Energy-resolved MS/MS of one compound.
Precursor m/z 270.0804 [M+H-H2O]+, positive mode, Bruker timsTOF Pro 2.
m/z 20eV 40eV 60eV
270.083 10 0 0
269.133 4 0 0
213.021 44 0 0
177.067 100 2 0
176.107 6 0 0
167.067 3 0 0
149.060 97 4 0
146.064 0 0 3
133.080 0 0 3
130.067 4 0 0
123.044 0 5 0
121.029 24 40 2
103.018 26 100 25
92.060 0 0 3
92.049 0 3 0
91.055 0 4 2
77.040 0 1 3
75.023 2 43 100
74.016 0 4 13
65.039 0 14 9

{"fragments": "213.021 C9H9O4S+; 149.060 C9H9O2+; 121.029 C7H5O2+; 103.018 C7H3O+; 75.023 C6H3+; 74.016 C6H2+", "formula": "C12H17NO5S", "smiles": "c1cc(C(=O)OCC)ccc1S(=O)(=O)NC(C)CO"}
